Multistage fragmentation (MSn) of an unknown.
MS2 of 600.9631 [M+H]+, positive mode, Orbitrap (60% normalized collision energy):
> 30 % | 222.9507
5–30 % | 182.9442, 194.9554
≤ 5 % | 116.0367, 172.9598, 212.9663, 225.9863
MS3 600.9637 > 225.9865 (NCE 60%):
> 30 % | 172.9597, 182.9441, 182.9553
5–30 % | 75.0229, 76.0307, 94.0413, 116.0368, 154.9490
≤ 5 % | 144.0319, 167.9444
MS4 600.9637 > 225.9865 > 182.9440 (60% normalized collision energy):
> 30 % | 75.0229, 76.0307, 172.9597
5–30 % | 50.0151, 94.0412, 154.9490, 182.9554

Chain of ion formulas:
C25H20Br2ClN4O2+ -(C16H11BrClN3O)-> C9H9BrNO+ -(C2H5N)-> C7H4BrO+
Formula: C25H19Br2ClN4O2
Structure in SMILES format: O=C(c1cnn2cc(Br)ccc12)N1CCN(C(=O)c2ccc(Br)cc2)C(c2ccc(Cl)cc2)C1
Name: eIF4A3-IN-2
